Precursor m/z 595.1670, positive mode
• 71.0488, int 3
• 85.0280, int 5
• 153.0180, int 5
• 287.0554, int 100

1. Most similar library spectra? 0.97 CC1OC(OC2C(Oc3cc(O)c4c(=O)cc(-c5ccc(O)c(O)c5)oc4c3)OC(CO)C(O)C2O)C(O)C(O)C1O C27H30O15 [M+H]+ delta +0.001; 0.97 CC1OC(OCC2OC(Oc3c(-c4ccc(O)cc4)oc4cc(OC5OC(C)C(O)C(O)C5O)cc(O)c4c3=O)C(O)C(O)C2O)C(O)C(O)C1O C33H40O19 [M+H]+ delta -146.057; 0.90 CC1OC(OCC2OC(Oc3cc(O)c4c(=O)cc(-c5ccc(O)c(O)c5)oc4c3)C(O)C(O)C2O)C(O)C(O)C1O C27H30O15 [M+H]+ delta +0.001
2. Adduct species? [M+H]+
3. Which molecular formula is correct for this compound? C27H30O15
4. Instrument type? Orbitrap ID-X
5. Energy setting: 60% (normalized)
